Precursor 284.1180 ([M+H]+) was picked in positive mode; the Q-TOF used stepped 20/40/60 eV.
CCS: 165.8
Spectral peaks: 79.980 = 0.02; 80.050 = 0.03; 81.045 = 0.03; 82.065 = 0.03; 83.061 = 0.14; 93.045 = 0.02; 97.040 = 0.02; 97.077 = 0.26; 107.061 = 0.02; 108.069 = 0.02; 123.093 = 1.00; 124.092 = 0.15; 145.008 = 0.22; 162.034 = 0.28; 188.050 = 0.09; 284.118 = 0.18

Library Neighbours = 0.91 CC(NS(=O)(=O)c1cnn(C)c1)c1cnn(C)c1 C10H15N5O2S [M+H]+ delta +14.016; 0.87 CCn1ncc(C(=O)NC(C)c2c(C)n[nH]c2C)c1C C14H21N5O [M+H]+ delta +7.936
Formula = C11H17N5O2S
Precursor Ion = C11H18N5O2S+
Smiles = Cc1c(C(C)NS(=O)(=O)c2cnn(C)c2)cnn1C
Name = N-[1-(1,5-dimethyl-1H-pyrazol-4-yl)ethyl]-1-methyl-1H-pyrazole-4-sulfonamide
